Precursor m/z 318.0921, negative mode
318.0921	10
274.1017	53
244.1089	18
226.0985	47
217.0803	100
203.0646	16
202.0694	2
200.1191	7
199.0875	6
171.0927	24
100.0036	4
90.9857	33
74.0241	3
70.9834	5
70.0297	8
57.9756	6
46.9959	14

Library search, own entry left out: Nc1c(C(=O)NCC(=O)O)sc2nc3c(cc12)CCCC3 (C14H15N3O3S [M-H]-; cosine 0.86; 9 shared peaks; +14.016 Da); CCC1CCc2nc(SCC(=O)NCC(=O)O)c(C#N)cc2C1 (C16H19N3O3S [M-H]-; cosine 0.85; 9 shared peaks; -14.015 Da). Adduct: [M-H]-. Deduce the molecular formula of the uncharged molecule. C15H17N3O3S. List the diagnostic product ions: 74.0241 = glycinate. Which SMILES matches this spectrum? N#Cc1cc2c(nc1SCC(=O)NCC(=O)O)CCCCC2. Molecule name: ({[(3-cyano-6,7,8,9-tetrahydro-5H-cyclohepta[b]pyridin-2-yl)sulfanyl]acetyl}amino)acetic acid. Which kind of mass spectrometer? Orbitrap ID-X, MSn scans merged into one pseudo-MS2. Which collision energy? stepped or merged NCE 20/30/40/60.
